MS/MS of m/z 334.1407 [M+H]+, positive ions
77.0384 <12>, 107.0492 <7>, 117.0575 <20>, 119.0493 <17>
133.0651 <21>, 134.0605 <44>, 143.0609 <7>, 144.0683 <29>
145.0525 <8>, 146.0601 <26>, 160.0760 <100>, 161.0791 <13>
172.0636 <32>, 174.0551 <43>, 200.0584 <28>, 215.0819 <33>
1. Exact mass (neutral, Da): 333.1325
2. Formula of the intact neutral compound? C16H19N3O5
3. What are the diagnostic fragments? 77.0384 = phenyl
4. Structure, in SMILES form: OC(C)(CNC(=O)c1nc(-c2cccc(OC)c2)[nH]c1C)C(=O)O
5. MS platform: Bruker timsTOF Pro 2
6. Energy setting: 60 eV
7. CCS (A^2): 183.5
